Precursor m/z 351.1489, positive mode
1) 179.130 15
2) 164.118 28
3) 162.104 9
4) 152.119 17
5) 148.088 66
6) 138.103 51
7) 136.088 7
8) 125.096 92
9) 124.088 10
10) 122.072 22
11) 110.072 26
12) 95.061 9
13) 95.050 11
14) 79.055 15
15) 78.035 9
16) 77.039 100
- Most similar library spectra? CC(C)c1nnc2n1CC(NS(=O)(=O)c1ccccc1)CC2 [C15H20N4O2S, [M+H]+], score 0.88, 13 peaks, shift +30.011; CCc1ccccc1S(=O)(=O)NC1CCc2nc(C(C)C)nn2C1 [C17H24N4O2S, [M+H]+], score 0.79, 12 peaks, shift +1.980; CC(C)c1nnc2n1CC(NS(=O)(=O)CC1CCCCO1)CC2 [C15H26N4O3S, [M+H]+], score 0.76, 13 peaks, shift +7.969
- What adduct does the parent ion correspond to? [M+H]+
- What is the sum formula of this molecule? C16H22N4O3S
- Fragment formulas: 148.088 C8H10N3+, 138.103 C7H12N3+, 77.039 C6H5+
- Detected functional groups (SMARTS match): methoxy, sulfonamide, benzene ring
- Enter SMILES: COc1ccccc1S(=O)(=O)NC1CCc2nnc(C(C)C)n2C1
- Which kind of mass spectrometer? Bruker timsTOF Pro 2
- Energy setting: 60 eV
- CCS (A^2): 180.0
